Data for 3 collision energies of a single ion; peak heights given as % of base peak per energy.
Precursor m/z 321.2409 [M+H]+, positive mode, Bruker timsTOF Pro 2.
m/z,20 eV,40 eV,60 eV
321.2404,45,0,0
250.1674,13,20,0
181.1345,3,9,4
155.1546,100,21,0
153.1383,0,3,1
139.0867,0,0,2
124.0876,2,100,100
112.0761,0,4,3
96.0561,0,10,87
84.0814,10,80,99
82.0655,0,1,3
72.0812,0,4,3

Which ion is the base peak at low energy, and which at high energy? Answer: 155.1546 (C9H19N2+) and 124.0876 (C6H10N3+), respectively.
- Product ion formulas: 250.1674 C12H20N5O+, 155.1546 C9H19N2+, 124.0876 C6H10N3+, 96.0561 C4H6N3+, 84.0814 C5H10N+
- What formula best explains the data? C16H28N6O
- SMILES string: C1(CN2CCCC2)CCCN1C(=O)NCc1nn(CC)nc1C
